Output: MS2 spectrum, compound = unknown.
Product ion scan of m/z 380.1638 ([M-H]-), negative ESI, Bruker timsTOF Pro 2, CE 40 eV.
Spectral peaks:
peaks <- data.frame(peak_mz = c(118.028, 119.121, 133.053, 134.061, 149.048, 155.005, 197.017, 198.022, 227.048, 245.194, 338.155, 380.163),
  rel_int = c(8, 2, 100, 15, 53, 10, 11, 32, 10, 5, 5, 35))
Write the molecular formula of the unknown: C18H27N3O4S. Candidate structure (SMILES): O=S(=O)(c1ccc(NC(C)=O)cc1)N(C)CC(=O)NC1CCCCCC1. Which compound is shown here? N-cycloheptyl-2-(N-methyl-4-acetamidobenzenesulfonamido)acetamide.
